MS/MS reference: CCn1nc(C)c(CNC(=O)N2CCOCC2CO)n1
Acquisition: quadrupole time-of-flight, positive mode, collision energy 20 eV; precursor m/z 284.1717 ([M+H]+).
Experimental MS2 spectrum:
big peaks [>30%]: [124.088; 118.087]
mid-size peaks [5-30%]: [284.172; 144.066; 100.077]
small peaks [<5%]: [266.162; 167.093; 141.114]
